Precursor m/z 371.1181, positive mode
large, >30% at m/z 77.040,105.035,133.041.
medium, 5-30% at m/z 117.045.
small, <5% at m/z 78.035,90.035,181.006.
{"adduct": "[M+H]+", "neutral_mass": "370.1100", "candidate_formulas": "C12H17F3N4O6 (+2.2 ppm), C18H18N4O3S (+2.3 ppm), C13H24ClF4O3P (+5.5 ppm); 123 CHNOPSFCl formulas within 10 ppm", "formula": "C18H18N4O3S", "groups": "amide; sulfonamide; benzene ring; pyridine; piperazine", "smiles": "O=C(c1ccccc1)N1CCN(S(=O)(=O)c2c[nH]c3ncccc23)CC1", "instrument": "Bruker timsTOF Pro 2", "collision_energy": "60 eV", "ccs": "186.8"}
